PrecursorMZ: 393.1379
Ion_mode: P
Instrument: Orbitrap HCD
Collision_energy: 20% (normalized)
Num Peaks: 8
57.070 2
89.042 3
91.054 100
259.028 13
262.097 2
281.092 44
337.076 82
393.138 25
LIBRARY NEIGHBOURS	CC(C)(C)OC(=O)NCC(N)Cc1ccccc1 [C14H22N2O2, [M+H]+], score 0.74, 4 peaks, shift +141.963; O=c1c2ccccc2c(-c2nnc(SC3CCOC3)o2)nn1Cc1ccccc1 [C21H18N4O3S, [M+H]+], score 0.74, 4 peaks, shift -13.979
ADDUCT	[M+H]+
NEUTRAL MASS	392.1307
CANDIDATE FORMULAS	C21H20N4O2S (-0.2 ppm), C11H18F2N10O2S (+0.8 ppm), C17H26Cl2F4O (+2.4 ppm), C14H23ClFN6O2P (+3.5 ppm); 74 CHNOPSFCl formulas within 5 ppm
FORMULA	C21H20N4O2S
FRAGMENTS	337.076 C17H13N4O2S+, 259.028 C11H7N4O2S+, 91.054 C7H7+
DIAGNOSTIC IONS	91.054 = benzyl/tropylium, 57.070 = butyl cation
SMILES	CCC(C)Sc1nnc(-c2nn(Cc3ccccc3)c(=O)c3ccccc23)o1
NAME	2-benzyl-4-[5-(butan-2-ylsulfanyl)-1,3,4-oxadiazol-2-yl]-1,2-dihydrophthalazin-1-one
